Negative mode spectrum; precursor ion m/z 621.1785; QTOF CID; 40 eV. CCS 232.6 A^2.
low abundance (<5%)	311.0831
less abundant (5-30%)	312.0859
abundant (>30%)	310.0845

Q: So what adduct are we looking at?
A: [2M-H]-
Q: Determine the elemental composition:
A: C15H18ClNO4
Q: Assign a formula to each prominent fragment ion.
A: 310.0845 C15H17ClNO4-
